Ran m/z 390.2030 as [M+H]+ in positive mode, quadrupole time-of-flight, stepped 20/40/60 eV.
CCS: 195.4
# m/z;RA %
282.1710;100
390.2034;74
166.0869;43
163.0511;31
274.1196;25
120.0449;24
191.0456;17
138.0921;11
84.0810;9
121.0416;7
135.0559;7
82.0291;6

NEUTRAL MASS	389.1951
FORMULA	C20H27N3O5
DIAGNOSTIC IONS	84.0810 = tetrahydropyridinium (piperidine type)
GROUPS	amide; piperidine; furan
SMILES	O=C(CCc1nc(-c2ccco2)no1)N1CCC(OCC2CCCCO2)CC1
